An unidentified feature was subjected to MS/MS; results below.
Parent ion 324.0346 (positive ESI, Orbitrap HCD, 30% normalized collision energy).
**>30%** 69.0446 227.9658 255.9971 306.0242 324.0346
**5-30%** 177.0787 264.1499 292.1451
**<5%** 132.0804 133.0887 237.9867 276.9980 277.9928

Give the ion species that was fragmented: [M+H]+
Give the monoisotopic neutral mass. 323.0269
What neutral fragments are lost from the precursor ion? H2O (water) to 306.0242
Provide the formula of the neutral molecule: C13H14BrN3O2
Total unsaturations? 8
Structure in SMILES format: O=C(O)c1cc(Br)cc(NCCCn2ccnc2)c1
